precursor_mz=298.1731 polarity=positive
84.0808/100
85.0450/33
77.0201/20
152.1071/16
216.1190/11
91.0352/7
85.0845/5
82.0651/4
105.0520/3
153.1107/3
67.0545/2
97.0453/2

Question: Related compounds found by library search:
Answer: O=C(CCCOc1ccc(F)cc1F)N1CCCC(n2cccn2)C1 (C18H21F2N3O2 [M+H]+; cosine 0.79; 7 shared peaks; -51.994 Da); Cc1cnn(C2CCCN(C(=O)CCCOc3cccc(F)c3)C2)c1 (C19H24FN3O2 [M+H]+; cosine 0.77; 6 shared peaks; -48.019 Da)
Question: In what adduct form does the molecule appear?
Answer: [M+H]+
Question: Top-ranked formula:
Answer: C15H21F2N3O
Question: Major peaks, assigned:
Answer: 216.1190 C11H16F2NO+, 152.1071 C9H14NO+, 91.0352 C4H5F2+, 85.0450 C5H6F+, 84.0808 C5H10N+, 82.0651 C5H8N+, 77.0201 C3H3F2+
Question: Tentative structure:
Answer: c1(C)nccn1CC1CCCN1C(=O)CC1CC(F)(F)C1
Question: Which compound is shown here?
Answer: 2-(3,3-difluorocyclobutyl)-1-{2-[(2-methyl-1H-imidazol-1-yl)methyl]pyrrolidin-1-yl}ethan-1-one
Question: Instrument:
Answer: Bruker timsTOF Pro 2
Question: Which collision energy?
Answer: 60 eV
Question: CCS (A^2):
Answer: 167.2
